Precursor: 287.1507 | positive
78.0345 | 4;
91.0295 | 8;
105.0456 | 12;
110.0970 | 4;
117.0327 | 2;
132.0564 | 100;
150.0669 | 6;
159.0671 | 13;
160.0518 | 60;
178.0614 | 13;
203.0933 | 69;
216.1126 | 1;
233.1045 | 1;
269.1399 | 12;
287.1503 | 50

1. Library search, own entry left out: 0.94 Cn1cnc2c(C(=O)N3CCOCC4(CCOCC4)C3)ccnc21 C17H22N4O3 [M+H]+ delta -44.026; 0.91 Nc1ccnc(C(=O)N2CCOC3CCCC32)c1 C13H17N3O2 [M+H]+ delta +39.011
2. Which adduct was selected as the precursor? [M+H]+
3. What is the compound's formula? C15H18N4O2
4. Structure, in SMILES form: Cn1cnc2c(C(=O)N3CCOC(C4CC4)C3)ccnc21
5. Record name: 2-cyclopropyl-4-{3-methyl-3H-imidazo[4,5-b]pyridine-7-carbonyl}morpholine
6. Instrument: Bruker timsTOF Pro 2
7. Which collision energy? stepped 20/40/60 eV
8. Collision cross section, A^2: 168.8
